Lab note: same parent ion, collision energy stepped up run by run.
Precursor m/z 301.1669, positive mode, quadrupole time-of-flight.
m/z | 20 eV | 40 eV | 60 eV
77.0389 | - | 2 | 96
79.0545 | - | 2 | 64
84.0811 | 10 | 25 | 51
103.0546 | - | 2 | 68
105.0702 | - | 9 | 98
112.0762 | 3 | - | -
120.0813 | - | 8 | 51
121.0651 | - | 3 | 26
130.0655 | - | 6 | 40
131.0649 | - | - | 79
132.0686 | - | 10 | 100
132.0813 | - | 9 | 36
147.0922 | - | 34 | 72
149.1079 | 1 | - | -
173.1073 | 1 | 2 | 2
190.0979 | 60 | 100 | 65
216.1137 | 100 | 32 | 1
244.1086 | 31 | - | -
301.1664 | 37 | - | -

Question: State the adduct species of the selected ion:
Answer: [M+H]+
Question: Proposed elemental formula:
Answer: C16H20N4O2
Question: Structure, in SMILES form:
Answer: Cc1ccc(C)c(-n2cnc(=O)n2C(C)C(=O)NC2CC2)c1
